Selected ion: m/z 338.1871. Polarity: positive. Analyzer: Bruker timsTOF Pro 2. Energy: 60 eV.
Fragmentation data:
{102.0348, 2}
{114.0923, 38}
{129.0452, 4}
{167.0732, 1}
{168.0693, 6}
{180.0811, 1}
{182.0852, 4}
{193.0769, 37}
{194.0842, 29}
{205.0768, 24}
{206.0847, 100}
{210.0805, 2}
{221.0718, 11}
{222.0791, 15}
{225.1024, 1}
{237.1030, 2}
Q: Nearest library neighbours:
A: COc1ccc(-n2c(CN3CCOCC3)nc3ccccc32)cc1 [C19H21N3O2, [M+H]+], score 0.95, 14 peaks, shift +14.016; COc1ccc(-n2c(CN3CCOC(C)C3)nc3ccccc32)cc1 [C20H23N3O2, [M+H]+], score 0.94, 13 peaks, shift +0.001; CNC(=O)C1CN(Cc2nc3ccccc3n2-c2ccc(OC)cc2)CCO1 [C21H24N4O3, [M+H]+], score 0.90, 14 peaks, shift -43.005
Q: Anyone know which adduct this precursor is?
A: [M+H]+
Q: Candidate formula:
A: C20H23N3O2
Q: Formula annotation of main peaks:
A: 206.0847 C14H10N2+, 205.0768 C14H9N2+, 194.0842 C13H10N2+, 193.0769 C13H9N2+, 114.0923 C6H12NO+
Q: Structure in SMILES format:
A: COc1ccc(-n2c(CN3CCOCC3C)nc3ccccc32)cc1
Q: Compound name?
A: 1-(4-methoxyphenyl)-2-[(3-methylmorpholin-4-yl)methyl]-1H-1,3-benzodiazole
